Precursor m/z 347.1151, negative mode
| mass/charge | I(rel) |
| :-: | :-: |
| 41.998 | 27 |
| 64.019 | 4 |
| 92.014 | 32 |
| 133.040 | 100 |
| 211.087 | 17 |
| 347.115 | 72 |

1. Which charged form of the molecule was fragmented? [M-H]-
2. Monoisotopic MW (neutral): 348.1222
3. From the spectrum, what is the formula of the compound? C19H16N4O3
4. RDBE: 14
5. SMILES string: Cc1nc(-c2cccc(NC(=O)c3cc(-c4ccco4)[nH]n3)c2)oc1C
6. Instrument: Orbitrap ID-X
7. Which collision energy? 30% (normalized)
